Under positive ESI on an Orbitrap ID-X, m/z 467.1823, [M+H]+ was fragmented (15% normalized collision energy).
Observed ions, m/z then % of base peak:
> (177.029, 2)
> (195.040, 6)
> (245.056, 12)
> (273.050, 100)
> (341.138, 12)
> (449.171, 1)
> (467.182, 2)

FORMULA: C25H26N2O7
SMILES: COc1cc(C2C(C(=O)c3ccco3)=C(O)C(=O)N2c2cc(C)on2)ccc1OCCC(C)C
